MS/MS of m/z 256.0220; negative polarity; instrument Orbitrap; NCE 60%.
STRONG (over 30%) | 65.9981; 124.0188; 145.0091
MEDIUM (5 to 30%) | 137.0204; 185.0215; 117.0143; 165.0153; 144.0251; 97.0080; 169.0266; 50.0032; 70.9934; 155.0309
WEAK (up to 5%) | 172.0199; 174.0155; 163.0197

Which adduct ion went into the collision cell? [M-H]-
Neutral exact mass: 257.0300
Candidate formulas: C9H11N3O2S2 (0.0 ppm), C9H3N7O3 (-1.8 ppm), C11H6F3NO3 (-2.7 ppm); 16 CHNOPSFCl formulas within 5 ppm
Give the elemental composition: C11H6F3NO3
Annotated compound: 5-[2-(trifluoromethyl)phenyl]-1,2-oxazole-4-carboxylic acid
2D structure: O=C(O)c1cnoc1-c1ccccc1C(F)(F)F
